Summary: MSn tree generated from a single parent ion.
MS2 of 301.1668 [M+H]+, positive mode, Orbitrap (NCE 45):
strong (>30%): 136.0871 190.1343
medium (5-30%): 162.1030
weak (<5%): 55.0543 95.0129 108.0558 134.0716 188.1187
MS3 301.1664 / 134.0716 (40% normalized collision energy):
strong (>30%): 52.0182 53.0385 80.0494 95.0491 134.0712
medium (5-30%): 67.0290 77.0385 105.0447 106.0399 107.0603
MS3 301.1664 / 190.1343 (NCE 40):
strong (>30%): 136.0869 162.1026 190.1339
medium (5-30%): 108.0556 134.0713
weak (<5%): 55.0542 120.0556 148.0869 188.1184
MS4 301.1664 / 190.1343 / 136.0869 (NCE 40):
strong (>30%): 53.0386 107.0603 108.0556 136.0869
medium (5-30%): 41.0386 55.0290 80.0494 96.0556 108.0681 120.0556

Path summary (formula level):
C16H21N4O2+, minus C9H13NO2 gives C7H8N3+
C16H21N4O2+, minus C5H5NO2 gives C11H16N3+, minus C4H6 gives C7H10N3+
{"formula": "C16H20N4O2", "smiles": "O=C(NC1CCN(c2cc(C3CC3)[nH]n2)CC1)c1ccco1"}
